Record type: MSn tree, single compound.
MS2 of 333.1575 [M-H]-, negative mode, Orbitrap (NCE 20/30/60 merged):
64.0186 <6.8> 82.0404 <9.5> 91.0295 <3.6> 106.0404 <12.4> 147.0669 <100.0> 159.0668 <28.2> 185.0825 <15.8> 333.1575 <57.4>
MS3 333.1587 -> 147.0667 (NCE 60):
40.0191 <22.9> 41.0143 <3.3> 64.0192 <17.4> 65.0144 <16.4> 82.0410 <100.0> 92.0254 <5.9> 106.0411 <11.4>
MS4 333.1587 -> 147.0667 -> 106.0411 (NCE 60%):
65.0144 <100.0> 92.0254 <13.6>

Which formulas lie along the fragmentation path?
C17H17N8- -(C10H10N4)-> C7H7N4- -(C2H3N)-> C5H4N3-
FORMULA: C17H18N8
SMILES: Cc1cc(N2CCN(c3ncnc4cc[nH]c34)CC2)n2nccc2n1
